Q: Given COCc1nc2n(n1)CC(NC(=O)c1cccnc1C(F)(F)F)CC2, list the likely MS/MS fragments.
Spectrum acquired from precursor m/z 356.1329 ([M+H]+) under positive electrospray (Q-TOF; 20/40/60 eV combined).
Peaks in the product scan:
    m_z 134.0719; int 100
    m_z 146.0217; int 4; id C6H3F3N+
    m_z 174.0167; int 4; id C7H3F3NO+
    m_z 187.0877; int 2
    m_z 324.1073; int 31; id C14H13F3N5O+
    m_z 356.1336; int 26; id C15H17F3N5O2+
Ion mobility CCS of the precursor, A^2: 175.3
